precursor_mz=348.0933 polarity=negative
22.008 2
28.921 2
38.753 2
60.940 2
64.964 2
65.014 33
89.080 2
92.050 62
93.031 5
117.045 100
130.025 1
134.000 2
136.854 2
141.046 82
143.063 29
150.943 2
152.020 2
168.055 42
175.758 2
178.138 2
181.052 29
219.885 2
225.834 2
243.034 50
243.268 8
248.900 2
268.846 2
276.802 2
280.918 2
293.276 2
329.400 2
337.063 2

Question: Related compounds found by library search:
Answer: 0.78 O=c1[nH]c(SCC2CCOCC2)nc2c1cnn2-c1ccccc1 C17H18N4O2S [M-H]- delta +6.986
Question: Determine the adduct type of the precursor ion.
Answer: [M-H]-
Question: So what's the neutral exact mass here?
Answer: 349.0997
Question: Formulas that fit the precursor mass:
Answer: C11H21F2NO7S (-0.3 ppm), C18H15N5OS (+2.4 ppm), C8H21Cl2N7O4 (-7.5 ppm), C17H14F3N3O2 (-9.3 ppm); 85 CHNOPSFCl formulas within 10 ppm
Question: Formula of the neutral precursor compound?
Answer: C18H15N5OS
Question: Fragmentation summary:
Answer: 243.034 C11H7N4OS-; 181.052 C10H5N4-; 92.050 C6H6N-
Question: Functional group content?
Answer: thioether, benzene ring, pyridine, pyrazole, pyrimidine
Question: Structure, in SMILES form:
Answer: O=c1[nH]c(SCCc2cccnc2)nc2c1cnn2-c1ccccc1
Question: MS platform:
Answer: Bruker timsTOF Pro 2
Question: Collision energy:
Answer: 60 eV
Question: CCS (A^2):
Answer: 184.4
